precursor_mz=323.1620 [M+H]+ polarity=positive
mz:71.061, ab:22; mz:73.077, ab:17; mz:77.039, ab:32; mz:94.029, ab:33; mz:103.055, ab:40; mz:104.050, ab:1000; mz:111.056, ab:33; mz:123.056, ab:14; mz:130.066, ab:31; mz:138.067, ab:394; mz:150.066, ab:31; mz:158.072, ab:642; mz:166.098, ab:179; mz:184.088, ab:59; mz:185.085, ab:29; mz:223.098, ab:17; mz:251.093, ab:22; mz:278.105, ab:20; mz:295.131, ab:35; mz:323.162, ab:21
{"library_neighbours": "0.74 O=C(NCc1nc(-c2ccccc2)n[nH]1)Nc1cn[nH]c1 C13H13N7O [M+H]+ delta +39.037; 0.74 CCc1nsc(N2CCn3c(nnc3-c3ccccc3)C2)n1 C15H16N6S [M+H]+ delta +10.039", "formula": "C17H18N6O", "smiles": "CCOc1cc(N2CCn3c(nnc3-c3ccccc3)C2)ncn1", "instrument": "Bruker timsTOF Pro 2", "collision_energy": "40 eV", "ccs": "181.4"}
